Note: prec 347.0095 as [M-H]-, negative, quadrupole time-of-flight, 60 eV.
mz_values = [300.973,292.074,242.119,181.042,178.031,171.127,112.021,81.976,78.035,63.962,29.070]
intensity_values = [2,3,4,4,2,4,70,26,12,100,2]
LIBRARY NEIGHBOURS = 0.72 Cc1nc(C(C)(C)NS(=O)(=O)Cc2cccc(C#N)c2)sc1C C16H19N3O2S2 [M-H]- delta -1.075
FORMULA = C13H14ClFN2O2S2
GROUPS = sulfonamide, benzene ring, thiazole, aryl fluoride, aryl chloride
SMILES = Cc1nc(CNS(=O)(=O)Cc2ccc(F)c(Cl)c2)sc1C
